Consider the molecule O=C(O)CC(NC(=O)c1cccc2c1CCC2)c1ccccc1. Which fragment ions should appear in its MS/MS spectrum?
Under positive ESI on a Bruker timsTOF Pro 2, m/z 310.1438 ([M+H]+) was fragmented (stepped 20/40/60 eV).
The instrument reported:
145.066 = 100
117.070 = 36
115.055 = 25
162.092 = 18
91.055 = 13
107.050 = 7
79.054 = 5
119.086 = 4
CCS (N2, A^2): 173.5
